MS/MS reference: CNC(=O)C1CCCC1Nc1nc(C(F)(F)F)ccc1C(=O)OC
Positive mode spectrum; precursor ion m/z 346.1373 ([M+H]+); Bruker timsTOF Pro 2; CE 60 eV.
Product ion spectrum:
[67.055 ... 18 / 95.050 ... 100 / 141.026 ... 11 / 169.021 ... 11 / 189.027 ... 10 / 207.037 ... 16 / 215.007 ... 8 / 227.043 ... 20]
